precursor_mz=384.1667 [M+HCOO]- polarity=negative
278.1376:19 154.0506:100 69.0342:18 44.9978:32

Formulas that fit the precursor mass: C13H21F4N5O (+0.8 ppm), C17H25NO6 (+0.9 ppm), C11H26FN7S2 (+2.9 ppm), C18H21N5O2 (-3.0 ppm); 17 CHNOPSFCl formulas within 5 ppm. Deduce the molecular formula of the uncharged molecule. C17H25NO6. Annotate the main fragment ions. 154.0506 C7H8NO3-, 69.0342 C4H5O-, 44.9978 CHO2-. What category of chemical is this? Piperidines / Piperidinones. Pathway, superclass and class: Alkaloids; Lysine alkaloids. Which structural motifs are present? ester, imide, ketone, alcohol. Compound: Acetoxycycloheximide. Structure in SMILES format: CC(=O)OC1(C)CC(C)C(=O)C(C(O)CC2CC(=O)NC(=O)C2)C1. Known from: Streptomyces pulveraceus. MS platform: Orbitrap ID-X. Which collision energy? NCE 15/20/60 merged.
